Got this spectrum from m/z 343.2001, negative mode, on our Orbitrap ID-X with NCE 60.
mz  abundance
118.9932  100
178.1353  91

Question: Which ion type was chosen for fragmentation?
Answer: [M-H]-
Question: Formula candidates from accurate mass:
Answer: C16H24N8O (+0.2 ppm), C18H27F3N2O (-0.5 ppm), C13H25FN8O2 (-3.1 ppm), C15H28F4N2O2 (-3.8 ppm), C15H28N4O5 (+4.1 ppm); 12 CHNOPSFCl formulas within 5 ppm
Question: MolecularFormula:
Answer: C16H24N8O
Question: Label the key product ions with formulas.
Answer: 178.1353 C10H16N3-
Question: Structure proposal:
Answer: N1(C(=O)Cn2cnnn2)CCn2c(C)nc(C3CCN(C)CC3)c2C1
